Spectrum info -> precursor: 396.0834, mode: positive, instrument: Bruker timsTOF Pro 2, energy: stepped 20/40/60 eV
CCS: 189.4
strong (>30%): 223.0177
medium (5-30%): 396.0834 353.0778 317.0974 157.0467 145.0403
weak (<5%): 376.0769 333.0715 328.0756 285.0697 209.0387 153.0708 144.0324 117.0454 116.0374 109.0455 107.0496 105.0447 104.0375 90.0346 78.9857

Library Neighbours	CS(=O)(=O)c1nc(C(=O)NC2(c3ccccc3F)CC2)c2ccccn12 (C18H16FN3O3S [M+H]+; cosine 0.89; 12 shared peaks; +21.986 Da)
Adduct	[M+H]+
Neutral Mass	395.0751
Candidate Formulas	C12H19ClN5O6P (-0.1 ppm), C17H15F2N3O4S (+2.5 ppm), C21H18NO3PS (+4.1 ppm), C12H16ClF2N7O2S (+4.7 ppm); 179 CHNOPSFCl formulas within 10 ppm
Formula	C17H15F2N3O4S
Fragments	317.0974 C16H13F2N3O2+, 157.0467 C8H7F2O+, 116.0374 C7H4N2+
Smiles	CS(=O)(=O)c1nc(C(=O)NCc2cccc(OC(F)F)c2)c2ccccn12
